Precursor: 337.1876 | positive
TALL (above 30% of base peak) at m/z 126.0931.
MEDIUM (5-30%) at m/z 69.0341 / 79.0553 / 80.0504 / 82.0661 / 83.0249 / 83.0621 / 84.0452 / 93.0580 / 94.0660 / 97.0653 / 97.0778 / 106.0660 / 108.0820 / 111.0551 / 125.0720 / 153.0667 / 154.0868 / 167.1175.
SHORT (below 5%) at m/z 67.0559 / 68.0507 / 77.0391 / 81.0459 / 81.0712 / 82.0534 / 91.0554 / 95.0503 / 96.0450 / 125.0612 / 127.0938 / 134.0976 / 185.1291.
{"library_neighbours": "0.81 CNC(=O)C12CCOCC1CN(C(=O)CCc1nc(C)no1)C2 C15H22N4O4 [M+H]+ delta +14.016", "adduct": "[M+H]+", "formula": "C16H24N4O4", "precursor_ion": "C16H25N4O4+", "fragments": "153.0667 C7H9N2O2+; 126.0931 C7H12NO+; 125.0720 C6H9N2O+; 97.0653 C6H9O+; 83.0249 C3H3N2O+", "smiles": "N1(C(=O)CCCc2nc(C)no2)CC2COCCC2(C(=O)NC)C1", "name": "(3aR,7aR)-N-methyl-2-[4-(3-methyl-1,2,4-oxadiazol-5-yl)butanoyl]-octahydropyrano[3,4-c]pyrrole-7a-carboxamide", "instrument": "Bruker timsTOF Pro 2", "collision_energy": "60 eV", "ccs": "179.4"}
